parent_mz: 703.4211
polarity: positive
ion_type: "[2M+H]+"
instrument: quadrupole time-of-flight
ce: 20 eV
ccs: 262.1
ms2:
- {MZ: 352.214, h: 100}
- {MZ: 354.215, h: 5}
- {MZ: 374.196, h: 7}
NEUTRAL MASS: 351.2059
FORMULA: C20H25N5O
